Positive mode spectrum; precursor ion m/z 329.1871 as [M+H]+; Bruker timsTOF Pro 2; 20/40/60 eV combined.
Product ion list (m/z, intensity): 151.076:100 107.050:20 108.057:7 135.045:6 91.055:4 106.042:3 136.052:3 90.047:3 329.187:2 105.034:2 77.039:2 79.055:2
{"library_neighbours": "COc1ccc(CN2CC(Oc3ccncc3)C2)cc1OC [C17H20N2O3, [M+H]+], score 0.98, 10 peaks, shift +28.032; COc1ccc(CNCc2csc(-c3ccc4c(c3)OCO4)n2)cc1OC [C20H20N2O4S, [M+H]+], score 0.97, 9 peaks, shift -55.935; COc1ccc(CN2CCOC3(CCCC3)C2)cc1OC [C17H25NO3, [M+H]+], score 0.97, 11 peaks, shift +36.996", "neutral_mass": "328.1787", "candidate_formulas": "C19H24N2O3 (+3.4 ppm), C17H26F2N2S (+4.1 ppm), C24H24O (-8.8 ppm); 37 CHNOPSFCl formulas within 10 ppm", "formula": "C19H24N2O3", "fragments": "151.076 C9H11O2+, 108.057 C7H8O+, 107.050 C7H7O+", "groups": "methoxy, urea, benzene ring", "smiles": "c1(OC)ccc(CN(C)C(=O)NCCc2ccccc2)cc1OC"}
